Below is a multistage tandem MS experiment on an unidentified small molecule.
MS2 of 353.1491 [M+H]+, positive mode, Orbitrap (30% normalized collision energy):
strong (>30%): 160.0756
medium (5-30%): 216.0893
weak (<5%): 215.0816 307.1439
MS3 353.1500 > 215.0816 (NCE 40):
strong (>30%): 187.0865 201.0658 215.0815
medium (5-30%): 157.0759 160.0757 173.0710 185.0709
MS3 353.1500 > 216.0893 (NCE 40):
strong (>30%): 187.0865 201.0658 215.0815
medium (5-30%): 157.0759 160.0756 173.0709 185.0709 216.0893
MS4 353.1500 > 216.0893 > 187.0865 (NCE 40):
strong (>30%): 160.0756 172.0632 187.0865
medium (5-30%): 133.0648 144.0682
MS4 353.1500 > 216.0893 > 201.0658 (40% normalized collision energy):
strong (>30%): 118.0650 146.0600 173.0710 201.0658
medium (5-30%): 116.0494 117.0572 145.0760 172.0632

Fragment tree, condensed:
C20H21N2O4+ -(C8H10O2)-> C12H11N2O2+
C20H21N2O4+ -(C8H9O2)-> C12H12N2O2+ -(CHO)-> C11H11N2O+
C20H21N2O4+ -(C8H9O2)-> C12H12N2O2+ -(CH3)-> C11H9N2O2+
formula	C20H20N2O4
smiles	COc1ccc2c(ccn2CC(=O)NC(Cc2ccccc2)C(=O)O)c1
name	(2S)-2-))2-(5-methoxyindol-1-yl)acetyl(amino(-3-phenylpropanoic acid
